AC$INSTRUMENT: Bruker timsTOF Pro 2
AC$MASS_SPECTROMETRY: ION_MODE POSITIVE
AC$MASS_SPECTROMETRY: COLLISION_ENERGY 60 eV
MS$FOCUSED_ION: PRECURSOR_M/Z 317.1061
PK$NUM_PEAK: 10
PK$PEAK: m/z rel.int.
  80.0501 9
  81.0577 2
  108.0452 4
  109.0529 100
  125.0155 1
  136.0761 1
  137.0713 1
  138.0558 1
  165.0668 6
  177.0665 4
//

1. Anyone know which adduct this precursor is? [M+H]+
2. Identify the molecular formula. C17H17ClN2O2
3. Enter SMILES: Cn1ccc(C(=O)N2CC(Cc3ccccc3Cl)C2)cc1=O
